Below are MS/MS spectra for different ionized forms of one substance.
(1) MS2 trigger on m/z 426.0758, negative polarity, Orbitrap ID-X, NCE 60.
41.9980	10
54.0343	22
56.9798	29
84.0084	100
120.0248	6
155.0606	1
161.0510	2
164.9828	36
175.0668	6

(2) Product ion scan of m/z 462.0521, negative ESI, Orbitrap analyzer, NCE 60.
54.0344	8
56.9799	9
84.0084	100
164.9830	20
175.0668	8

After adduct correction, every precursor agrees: 427.0831 from 426.0758 as [M-H]-; 427.0827 from 462.0521 as [M+Cl]-.
FORMULA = C21H18FN3O2S2
FRAGMENTS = from the [M-H]- precursor, 84.0084 C3H2NO2-, 41.9980 CNO-
SMILES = Cn1nc(-c2ccc(F)cc2)cc1C(=O)NCC(O)c1ccc(-c2cccs2)s1
